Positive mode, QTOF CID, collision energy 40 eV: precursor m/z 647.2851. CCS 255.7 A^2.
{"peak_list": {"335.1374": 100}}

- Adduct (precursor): [2M+Na]+
- What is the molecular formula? C18H20N2O3
